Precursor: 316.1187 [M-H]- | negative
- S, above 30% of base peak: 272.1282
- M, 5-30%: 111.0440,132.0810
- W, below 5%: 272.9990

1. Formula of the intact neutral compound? C17H19NO5
2. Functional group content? carboxylic acid, amide, methoxy, benzene ring, furan
3. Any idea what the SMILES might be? COCc1ccc(C(=O)NC(C(=O)O)c2cccc(C)c2C)o1
4. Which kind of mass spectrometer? Bruker timsTOF Pro 2
5. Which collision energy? 20 eV
6. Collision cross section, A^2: 269.6
